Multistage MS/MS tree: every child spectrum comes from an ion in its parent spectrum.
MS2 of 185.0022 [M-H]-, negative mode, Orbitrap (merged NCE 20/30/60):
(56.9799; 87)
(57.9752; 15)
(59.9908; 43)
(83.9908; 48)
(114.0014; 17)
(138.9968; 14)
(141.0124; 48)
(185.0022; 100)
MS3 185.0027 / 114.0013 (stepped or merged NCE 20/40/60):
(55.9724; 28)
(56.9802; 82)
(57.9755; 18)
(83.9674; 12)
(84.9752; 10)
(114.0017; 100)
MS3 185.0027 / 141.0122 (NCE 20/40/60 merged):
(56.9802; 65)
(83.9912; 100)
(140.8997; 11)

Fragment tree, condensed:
C6H5N2O3S-, minus C2HNO2 gives C4H4NOS-
C6H5N2O3S-, minus CO2 gives C5H5N2OS-
Formula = C6H6N2O3S
Name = 2-(1,3-thiazol-4-ylformamido)acetic acid
Smiles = O=C(O)CNC(=O)c1cscn1
